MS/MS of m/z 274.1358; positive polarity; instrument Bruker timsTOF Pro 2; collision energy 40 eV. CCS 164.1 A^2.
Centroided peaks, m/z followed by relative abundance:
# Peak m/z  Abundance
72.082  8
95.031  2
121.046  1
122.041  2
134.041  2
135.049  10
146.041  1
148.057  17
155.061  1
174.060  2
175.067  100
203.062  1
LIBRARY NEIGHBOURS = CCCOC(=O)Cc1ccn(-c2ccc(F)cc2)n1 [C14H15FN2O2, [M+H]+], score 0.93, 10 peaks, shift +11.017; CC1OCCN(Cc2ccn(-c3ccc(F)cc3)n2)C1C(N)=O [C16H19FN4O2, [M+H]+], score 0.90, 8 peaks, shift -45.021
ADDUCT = [M+H]+
FORMULA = C15H16FN3O
FRAGMENTS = 175.067 C10H8FN2+; 72.082 C4H10N+
GROUPS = amide, benzene ring, pyrrolidine, pyrazole, aryl fluoride
SMILES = O=C(Cc1ccn(-c2ccc(F)cc2)n1)N1CCCC1
